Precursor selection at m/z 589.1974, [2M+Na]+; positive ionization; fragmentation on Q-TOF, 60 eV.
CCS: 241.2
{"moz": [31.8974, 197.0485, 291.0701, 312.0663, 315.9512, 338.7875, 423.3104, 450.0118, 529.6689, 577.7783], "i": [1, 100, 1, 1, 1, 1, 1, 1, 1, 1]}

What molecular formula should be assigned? C14H18FNO2S
